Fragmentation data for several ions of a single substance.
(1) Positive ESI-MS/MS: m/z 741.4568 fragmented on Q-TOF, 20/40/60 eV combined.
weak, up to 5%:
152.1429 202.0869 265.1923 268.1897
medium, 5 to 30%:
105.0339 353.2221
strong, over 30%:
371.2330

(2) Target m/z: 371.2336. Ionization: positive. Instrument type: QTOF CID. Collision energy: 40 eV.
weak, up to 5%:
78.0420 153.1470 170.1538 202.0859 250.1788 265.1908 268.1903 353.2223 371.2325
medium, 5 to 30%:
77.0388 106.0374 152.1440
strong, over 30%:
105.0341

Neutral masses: 370.2248 from 741.4568 as [2M+H]+; 370.2263 from 371.2336 as [M+H]+.
1. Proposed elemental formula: C22H30N2O3
2. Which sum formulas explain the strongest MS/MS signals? from the [2M+H]+ precursor, 371.2330 C22H31N2O3+; 353.2221 C22H29N2O2+; 152.1429 C10H18N+; 105.0339 C7H5O+
3. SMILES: O=C(c1ccccc1)N1CCC(C(=O)N2CCC(O)C(C3CCCC3)C2)C1
4. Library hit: rac-(3R,4R)-1-(1-benzoylpyrrolidine-3-carbonyl)-3-cyclopentylpiperidin-4-ol
